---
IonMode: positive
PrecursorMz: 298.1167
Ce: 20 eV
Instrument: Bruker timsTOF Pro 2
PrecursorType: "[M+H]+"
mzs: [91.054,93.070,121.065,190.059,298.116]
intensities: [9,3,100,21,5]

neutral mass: 297.1089
precursor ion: C14H15F3N3O+
fragments: 190.059 C7H7F3N3+, 121.065 C8H9O+, 91.054 C7H7+
diagnostic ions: 91.054 = benzyl/tropylium
formula: C14H14F3N3O
rdbe: 8
groups: methoxy, aniline nitrogen, benzene ring, pyrimidine, trifluoromethyl
smiles: COc1ccccc1CNc1nc(C)cc(C(F)(F)F)n1
